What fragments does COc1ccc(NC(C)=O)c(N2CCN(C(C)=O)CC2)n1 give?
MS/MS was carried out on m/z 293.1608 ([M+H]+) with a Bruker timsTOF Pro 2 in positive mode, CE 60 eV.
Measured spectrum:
m/z;Height;assignment
122.0720;14;C6H8N3+
123.0799;14;
125.0597;7;
132.0567;7;C7H6N3+
134.0482;12;C7H6N2O+
134.0730;6;C7H8N3+
136.0512;49;C6H6N3O+
146.0721;8;C8H8N3+
147.0793;6;
148.0514;11;C7H6N3O+
149.0594;14;
150.0673;60;C7H8N3O+
151.0751;100;
162.0672;32;C8H8N3O+
164.0833;8;C8H10N3O+
166.0991;11;C8H12N3O+
174.0671;11;C9H8N3O+
175.0756;19;
177.0914;8;
190.0981;8;C10H12N3O+
